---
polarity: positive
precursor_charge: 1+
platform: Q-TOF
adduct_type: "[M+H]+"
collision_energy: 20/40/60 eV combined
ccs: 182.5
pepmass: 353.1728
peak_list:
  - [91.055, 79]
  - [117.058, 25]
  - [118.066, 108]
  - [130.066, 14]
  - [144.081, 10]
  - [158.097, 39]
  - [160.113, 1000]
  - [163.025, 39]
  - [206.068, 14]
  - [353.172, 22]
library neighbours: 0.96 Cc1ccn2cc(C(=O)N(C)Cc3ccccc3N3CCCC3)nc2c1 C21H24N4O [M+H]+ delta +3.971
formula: C18H20N6O2
diagnostic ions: 91.055 = benzyl/tropylium
smiles: CN(Cc1ccccc1N1CCCC1)C(=O)c1n[nH]c2c(=O)[nH]cnc12
